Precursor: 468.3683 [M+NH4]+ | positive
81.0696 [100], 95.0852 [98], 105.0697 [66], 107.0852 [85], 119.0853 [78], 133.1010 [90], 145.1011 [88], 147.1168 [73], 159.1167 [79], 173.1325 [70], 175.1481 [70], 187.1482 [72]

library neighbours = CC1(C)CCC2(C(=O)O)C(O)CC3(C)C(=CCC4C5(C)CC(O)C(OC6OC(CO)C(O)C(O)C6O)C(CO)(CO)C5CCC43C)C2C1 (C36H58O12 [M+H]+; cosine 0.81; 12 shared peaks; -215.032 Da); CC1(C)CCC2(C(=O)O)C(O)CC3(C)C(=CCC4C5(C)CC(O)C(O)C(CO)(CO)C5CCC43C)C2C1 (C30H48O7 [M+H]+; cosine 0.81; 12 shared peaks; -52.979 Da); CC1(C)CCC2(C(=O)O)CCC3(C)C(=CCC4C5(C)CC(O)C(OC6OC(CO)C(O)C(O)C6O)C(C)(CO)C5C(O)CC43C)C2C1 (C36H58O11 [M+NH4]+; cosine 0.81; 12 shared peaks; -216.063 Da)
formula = C27H46O5
fragments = 145.1011 C11H13+, 133.1010 C10H13+, 107.0852 C8H11+, 95.0852 C7H11+, 81.0696 C6H9+
class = Steroids and steroid derivatives / Bile acids, alcohols and derivatives
smiles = CCC1C(O)C2C(CC(O)C3(C)C(C(C)CC(C)C(=O)O)CCC23)C2(C)CCC(O)CC12
instrument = Orbitrap ID-X
collision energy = NCE 60
